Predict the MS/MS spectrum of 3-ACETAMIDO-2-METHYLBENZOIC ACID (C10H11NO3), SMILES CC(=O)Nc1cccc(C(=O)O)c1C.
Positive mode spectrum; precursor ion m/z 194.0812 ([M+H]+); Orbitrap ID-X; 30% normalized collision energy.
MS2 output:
mz_array = np.array([176.070, 152.070, 150.091, 148.075, 134.060, 108.080, 107.049, 106.065, 93.057, 79.054, 43.018])
intensity_array = np.array([65, 6, 3, 17, 60, 100, 4, 12, 16, 2, 6])
label = ["C10H10NO2+", "C8H10NO2+", "C9H12NO+", "C9H10NO+", "C8H8NO+", "C7H10N+", "C7H7O+", "C7H8N+", "C6H7N+", "C6H7+", "C2H3O+"]
